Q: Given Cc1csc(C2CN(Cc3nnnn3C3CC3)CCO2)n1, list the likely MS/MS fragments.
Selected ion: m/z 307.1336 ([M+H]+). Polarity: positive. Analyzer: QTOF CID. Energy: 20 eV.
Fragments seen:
picco 197.0750 int. 1000 C9H13N2OS+
picco 307.1341 int. 230 C13H19N6OS+
picco 126.0377 int. 105 C6H8NS+
picco 199.0716 int. 52
picco 169.0797 int. 21 C8H13N2S+
CCS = 165.3
